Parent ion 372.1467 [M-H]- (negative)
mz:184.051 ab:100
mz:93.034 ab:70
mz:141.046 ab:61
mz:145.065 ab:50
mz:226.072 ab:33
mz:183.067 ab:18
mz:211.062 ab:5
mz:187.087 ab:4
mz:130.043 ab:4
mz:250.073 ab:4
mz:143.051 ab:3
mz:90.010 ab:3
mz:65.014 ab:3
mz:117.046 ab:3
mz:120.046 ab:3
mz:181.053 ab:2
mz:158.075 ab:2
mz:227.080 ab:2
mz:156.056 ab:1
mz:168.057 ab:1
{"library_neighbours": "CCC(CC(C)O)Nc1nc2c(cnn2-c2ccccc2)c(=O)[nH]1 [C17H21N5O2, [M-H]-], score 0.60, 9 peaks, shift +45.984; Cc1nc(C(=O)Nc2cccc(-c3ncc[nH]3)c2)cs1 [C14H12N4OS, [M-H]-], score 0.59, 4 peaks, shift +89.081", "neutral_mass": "373.1539", "candidate_formulas": "C12H21FN9O2P (0.0 ppm), C21H19N5O2 (+0.3 ppm), C14H24N5O5P (+6.6 ppm), C15H23F4NO5 (+7.3 ppm); 72 CHNOPSFCl formulas within 10 ppm", "formula": "C21H19N5O2", "fragments": "226.072 C11H8N5O-, 211.062 C11H7N4O-, 183.067 C10H7N4-, 145.065 C10H9O-, 93.034 C6H5O-", "smiles": "c12nc(NC3CCCOc4ccccc43)[nH]c(=O)c1cnn2-c1ccccc1", "instrument": "Bruker timsTOF Pro 2", "collision_energy": "60 eV", "ccs": "200.1"}
